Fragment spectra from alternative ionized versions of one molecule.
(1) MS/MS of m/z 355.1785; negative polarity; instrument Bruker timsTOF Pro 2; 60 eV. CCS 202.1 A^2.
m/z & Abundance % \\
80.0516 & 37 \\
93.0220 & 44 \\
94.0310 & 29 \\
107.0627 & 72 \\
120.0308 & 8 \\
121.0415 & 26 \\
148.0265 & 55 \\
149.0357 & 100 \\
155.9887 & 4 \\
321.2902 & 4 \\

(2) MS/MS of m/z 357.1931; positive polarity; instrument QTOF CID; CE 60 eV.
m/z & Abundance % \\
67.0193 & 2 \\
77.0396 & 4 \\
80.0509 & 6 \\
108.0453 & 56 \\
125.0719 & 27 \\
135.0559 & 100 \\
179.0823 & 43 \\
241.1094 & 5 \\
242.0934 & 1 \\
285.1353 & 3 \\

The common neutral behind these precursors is 356.1858 from 355.1785 as [M-H]-, 356.1858 from 357.1931 as [M+H]+.
FORMULA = C19H24N4O3
FRAGMENTS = from the [M+H]+ precursor, 179.0823 C9H11N2O2+; 135.0559 C7H7N2O+; 125.0719 C6H9N2O+; 108.0453 C6H6NO+; 80.0509 C5H6N+
SMILES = c1(OC2CCC2)ccnc(CNC(=O)c2n[nH]c3c2CC(C)OC3C)c1
NAME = rac-(5R,7S)-N-[(4-cyclobutoxypyridin-2-yl)methyl]-5,7-dimethyl-1H,4H,5H,7H-pyrano[3,4-c]pyrazole-3-carboxamide
